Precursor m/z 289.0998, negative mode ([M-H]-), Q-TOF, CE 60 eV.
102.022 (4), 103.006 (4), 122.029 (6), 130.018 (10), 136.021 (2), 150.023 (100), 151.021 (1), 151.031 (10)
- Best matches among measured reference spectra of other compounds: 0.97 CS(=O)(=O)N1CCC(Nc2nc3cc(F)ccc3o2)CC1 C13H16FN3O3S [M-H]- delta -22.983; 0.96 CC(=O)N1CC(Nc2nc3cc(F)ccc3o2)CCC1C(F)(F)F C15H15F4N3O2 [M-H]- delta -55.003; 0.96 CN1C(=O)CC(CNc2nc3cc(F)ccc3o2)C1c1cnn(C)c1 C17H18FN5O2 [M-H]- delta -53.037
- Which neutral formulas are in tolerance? C15H15FN2O3 (+1.4 ppm), C8H12F2N8O2 (+6.7 ppm), C10H18N4O4S (+7.6 ppm), C8H20F2N4OS2 (+8.3 ppm), C8H20FN2O6P (+9.6 ppm); 41 CHNOPSFCl formulas within 10 ppm
- Which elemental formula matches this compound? C15H15FN2O3
- Assigned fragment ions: 150.023 C7H3FN2O-, 122.029 C6H3FN2-, 102.022 C6H2N2-
- How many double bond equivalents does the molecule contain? 9
- Groups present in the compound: carboxylic acid, benzene ring, pyrrolidine, aryl fluoride
- Molecular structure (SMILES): C1C2CCCC2(C(=O)O)CN1c1nc2cc(F)ccc2o1
